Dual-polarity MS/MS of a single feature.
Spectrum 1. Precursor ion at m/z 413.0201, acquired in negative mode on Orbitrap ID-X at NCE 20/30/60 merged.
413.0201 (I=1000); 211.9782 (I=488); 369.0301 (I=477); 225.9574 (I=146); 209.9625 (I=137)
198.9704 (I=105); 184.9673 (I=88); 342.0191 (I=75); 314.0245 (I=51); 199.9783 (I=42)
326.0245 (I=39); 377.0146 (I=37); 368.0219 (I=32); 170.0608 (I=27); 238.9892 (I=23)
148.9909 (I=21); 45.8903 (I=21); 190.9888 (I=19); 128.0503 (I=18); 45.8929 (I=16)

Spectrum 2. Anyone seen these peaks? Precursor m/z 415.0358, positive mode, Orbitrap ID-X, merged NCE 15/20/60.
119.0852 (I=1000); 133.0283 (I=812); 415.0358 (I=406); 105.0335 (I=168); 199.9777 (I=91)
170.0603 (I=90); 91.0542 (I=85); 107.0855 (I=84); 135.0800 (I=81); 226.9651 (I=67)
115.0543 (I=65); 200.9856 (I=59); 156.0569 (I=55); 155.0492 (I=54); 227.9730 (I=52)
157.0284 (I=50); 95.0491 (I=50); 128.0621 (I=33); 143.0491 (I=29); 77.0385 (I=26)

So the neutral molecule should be 414.0274 from 413.0201 as [M-H]-, 414.0285 from 415.0358 as [M+H]+.
Molecular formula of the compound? C19H12Cl2N4O3. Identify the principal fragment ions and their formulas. from the [M-H]- precursor, 369.0301 C18H11Cl2N4O-, 368.0219 C18H10Cl2N4O-, 184.9673 C7H3Cl2N2-. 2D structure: Cc1[nH]n(-c2nc3c(Cl)c(Cl)ccc3[nH]2)c(=O)c1C1OC(=O)c2ccccc21.
